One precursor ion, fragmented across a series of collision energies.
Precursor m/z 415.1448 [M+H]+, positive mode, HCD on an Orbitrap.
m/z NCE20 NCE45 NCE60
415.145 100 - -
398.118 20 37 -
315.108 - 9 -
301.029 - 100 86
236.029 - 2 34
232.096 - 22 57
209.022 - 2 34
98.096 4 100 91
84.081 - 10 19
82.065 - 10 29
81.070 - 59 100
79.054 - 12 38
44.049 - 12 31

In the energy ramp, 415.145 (C17H21F6N2O3+) starts as the base peak and 81.070 (C6H9+) ends as it.
Major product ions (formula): 398.118 C17H18F6NO3+; 301.029 C11H7F6O3+; 232.096 C13H14NO3+; 98.096 C6H12N+; 84.081 C5H10N+; 82.065 C5H8N+; 81.070 C6H9+; 79.054 C6H7+. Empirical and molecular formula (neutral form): C17H20F6N2O3. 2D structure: O=C(NCC1CCCCN1)c1cc(OCC(F)(F)F)ccc1OCC(F)(F)F. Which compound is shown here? flecainide.
